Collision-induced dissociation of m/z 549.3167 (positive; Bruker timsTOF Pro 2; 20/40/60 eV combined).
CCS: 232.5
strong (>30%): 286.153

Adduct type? [2M+Na]+
Formula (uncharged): C14H21N3O2
Peak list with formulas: 286.153 C14H21N3NaO2+
